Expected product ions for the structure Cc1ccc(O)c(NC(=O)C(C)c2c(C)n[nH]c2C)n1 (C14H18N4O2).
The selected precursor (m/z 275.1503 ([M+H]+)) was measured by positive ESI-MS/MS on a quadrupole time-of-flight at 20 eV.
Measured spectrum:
275.151=1.00,151.087=0.08,125.072=0.84,123.092=0.47
